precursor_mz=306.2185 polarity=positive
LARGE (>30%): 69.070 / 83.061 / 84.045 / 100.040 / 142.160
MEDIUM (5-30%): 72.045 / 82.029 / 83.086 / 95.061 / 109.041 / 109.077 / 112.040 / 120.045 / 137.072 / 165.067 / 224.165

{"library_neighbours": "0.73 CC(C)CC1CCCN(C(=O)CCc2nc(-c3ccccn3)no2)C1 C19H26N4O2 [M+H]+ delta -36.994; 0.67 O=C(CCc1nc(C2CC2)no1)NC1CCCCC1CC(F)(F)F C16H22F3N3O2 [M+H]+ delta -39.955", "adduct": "[M+H]+", "candidate_formulas": "C10H27N9S (+0.7 ppm), C17H27N3O2 (+2.9 ppm), C14H31N3O2S (-8.1 ppm); 9 CHNOPSFCl formulas within 10 ppm", "formula": "C17H27N3O2", "smiles": "CC(C)CC1CCCCN1C(=O)CCc1nc(C2CC2)no1", "instrument": "Bruker timsTOF Pro 2", "collision_energy": "40 eV", "ccs": "178.6"}
